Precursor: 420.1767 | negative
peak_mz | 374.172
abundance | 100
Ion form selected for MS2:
[M+HCOO]-
Formula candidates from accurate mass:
C12H28ClF2N7S (+0.4 ppm), C19H25N3O5 (-2.5 ppm), C15H21N9O3 (+4.7 ppm); 34 CHNOPSFCl formulas within 5 ppm
What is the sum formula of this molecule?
C19H25N3O5
Elemental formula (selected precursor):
C20H26N3O7-
Assign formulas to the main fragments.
374.172 C19H24N3O5-
Which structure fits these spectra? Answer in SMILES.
COc1cccc(C(=O)NCC(=O)NC2CCC(=O)NC2C2CCCO2)c1
MS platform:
Orbitrap ID-X
Which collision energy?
NCE 20%
